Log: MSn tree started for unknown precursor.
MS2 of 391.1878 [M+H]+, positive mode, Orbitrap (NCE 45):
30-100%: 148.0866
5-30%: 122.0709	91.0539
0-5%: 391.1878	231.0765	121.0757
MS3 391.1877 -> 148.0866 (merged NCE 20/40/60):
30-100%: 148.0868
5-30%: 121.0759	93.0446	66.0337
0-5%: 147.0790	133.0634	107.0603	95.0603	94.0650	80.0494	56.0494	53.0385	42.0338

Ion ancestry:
C21H23N6O2+ -(C13H13N3O2)-> C8H10N3+
Q: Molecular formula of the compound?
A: C21H22N6O2
Q: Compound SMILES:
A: Cc1ccc(N2CC(N(C)C(=O)c3ccc(=O)n(Cc4ccccc4)n3)C2)nn1
